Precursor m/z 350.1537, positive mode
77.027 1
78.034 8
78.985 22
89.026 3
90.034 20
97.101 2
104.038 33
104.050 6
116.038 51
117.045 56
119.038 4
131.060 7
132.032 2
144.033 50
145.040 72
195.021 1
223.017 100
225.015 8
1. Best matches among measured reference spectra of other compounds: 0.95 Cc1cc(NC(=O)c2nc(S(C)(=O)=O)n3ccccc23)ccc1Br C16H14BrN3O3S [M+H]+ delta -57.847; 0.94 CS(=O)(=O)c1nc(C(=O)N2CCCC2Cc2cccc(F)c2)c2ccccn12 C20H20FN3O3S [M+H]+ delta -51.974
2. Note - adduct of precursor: [M+H]+
3. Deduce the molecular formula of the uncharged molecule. C17H23N3O3S
4. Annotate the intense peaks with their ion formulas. 223.017 C9H7N2O3S+, 145.040 C8H5N2O+, 144.033 C8H4N2O+, 117.045 C7H5N2+, 116.038 C7H4N2+
5. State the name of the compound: 3-methanesulfonyl-N-methyl-N-(2-methylcyclohexyl)imidazo[1,5-a]pyridine-1-carboxamide
6. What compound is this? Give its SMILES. C1CCCC(N(C)C(=O)c2nc(S(C)(=O)=O)n3ccccc23)C1C
7. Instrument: Bruker timsTOF Pro 2
8. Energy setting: 60 eV
9. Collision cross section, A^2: 181.7
